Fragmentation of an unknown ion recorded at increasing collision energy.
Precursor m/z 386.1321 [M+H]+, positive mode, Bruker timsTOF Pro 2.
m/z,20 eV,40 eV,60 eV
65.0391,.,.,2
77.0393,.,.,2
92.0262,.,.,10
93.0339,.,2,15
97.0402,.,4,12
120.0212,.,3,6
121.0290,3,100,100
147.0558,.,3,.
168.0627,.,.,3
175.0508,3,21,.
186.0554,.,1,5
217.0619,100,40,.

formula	C20H17F2N3O3
smiles	Cc1nc(COc2ccccc2C(=O)N2CCCc3c(F)ccc(F)c32)no1
